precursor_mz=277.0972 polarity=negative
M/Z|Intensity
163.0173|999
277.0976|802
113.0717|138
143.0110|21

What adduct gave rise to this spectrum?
[M-H]-
Candidate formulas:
C12H15ClN6 (-0.7 ppm), C12H14F4N2O (+0.9 ppm), C11H19ClN2O4 (+4.1 ppm), C11H20Cl2N4 (-7.3 ppm), C6H17ClF2N6O2 (-8.9 ppm); 26 CHNOPSFCl formulas within 10 ppm
Formula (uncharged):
C12H14F4N2O
Q: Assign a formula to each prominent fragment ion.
163.0173 C7H3F4-, 113.0717 C5H9N2O-
From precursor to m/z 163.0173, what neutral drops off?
C5H10N2O
What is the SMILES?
CC(CN)N(C)C(=O)c1cc(F)cc(C(F)(F)F)c1
Which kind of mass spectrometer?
Bruker timsTOF Pro 2
Which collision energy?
20 eV
Collision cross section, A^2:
157.7
